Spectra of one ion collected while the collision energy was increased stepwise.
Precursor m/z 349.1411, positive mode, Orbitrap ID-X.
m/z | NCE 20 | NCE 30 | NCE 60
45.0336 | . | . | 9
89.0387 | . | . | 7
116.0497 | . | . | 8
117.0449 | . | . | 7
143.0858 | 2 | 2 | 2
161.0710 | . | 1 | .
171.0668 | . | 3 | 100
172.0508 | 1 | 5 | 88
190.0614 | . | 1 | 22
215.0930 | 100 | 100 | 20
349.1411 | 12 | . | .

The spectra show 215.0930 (C11H11N4O+) as the strongest signal at low energy, with 171.0668 (C9H7N4+) taking its place at high energy.
{"adduct": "[M+H]+", "fragments": "215.0930 C11H11N4O+; 172.0508 C9H6N3O+; 171.0668 C9H7N4+", "formula": "C18H16N6O2", "smiles": "O=C(NCCn1cc(-c2ccco2)cn1)c1cnn(-c2ccccc2)n1"}
